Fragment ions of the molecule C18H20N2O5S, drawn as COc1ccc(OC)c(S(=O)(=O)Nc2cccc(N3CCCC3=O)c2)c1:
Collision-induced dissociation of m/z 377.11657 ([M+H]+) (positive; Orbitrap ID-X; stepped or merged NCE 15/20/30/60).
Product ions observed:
```
121.07579(80) = C7H9N2+;
131.07275(6) = C9H9N+;
147.09148(16) = C9H11N2+;
148.09928(22) = C9H12N2+;
176.09440(100) = C10H12N2O+;
239.04844(98) = C10H11N2O3S+;
257.05894(8);
377.11590(28) = C18H21N2O5S+
```
